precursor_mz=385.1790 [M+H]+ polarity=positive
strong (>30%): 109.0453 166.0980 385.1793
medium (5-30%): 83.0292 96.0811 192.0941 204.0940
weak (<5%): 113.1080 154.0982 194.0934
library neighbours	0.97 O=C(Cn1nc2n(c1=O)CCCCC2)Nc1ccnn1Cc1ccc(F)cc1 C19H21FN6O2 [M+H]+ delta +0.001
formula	C19H21FN6O2
precursor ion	C19H22FN6O2+
fragments	204.0940 C11H11FN3+; 166.0980 C8H12N3O+; 109.0453 C7H6F+
smiles	O=C(Cn1nc2n(c1=O)CCCCC2)Nc1ccnn1Cc1ccccc1F
instrument	Bruker timsTOF Pro 2
collision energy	stepped 20/40/60 eV
ccs	191.3
